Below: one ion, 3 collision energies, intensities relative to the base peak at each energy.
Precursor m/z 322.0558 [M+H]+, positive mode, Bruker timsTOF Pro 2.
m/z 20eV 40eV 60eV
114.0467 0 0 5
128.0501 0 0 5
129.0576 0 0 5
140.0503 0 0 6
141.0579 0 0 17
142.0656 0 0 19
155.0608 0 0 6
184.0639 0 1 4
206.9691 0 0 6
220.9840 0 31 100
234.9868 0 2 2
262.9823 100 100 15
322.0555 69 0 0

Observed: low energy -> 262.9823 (C11H8BrN2O+) base peak; high energy -> 220.9840 (C10H8BrN+) base peak.
Q: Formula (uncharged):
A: C14H16BrN3O
Q: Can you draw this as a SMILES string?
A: CCN(C)C(=O)NCc1cc2cccnc2cc1Br
